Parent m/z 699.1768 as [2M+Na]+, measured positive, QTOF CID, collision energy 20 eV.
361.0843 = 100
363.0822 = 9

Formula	C15H18N2O5S
Rdbe	8
